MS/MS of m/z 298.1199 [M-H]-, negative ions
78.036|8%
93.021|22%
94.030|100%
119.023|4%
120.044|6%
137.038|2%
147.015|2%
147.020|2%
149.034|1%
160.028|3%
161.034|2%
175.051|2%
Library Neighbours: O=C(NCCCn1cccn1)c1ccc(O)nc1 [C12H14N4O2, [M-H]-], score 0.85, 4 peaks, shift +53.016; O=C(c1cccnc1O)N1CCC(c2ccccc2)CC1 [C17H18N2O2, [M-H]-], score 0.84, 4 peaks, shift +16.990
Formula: C16H17N3O3
Groups: amide, pyridine
Smiles: N(C(=O)c1cncc(O)c1)C1CCCOC1c1ccncc1
Instrument: Bruker timsTOF Pro 2
Collision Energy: 60 eV
Ccs: 177.4
